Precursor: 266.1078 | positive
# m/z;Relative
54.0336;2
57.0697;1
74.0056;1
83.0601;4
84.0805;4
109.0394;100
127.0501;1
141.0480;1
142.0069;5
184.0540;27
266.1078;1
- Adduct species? [M+H]+
- Which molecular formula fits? C11H15N5OS
- Assigned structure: CC(C)Cc1nnc(NC(=O)c2ccnn2C)s1
- Instrument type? Orbitrap ID-X
- CE: 45% (normalized)
